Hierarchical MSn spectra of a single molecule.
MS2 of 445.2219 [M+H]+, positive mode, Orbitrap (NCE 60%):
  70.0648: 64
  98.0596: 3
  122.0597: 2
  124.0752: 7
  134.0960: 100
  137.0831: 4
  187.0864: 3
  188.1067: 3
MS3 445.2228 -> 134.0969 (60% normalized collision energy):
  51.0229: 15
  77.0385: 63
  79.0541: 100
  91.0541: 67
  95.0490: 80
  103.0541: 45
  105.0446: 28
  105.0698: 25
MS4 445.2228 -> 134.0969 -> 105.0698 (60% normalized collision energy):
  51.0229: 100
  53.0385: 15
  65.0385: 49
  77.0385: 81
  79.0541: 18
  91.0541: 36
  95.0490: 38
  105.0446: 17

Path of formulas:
C26H29N4O3+ -(C17H17N3O3)-> C9H12N+ -(CH3N)-> C8H9+
Question: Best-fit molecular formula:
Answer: C26H28N4O3
Question: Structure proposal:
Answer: Cc1ccc(-c2noc(C3CCCN3C(=O)C3CC(=O)N(c4ccc(C)c(C)c4)C3)n2)cc1
Question: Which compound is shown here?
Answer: 1-(3,4-DIMETHYLPHENYL)-4-{2-[3-(4-METHYLPHENYL)-1,2,4-OXADIAZOL-5-YL]PYRROLIDINE-1-CARBONYL}PYRROLIDIN-2-ONE
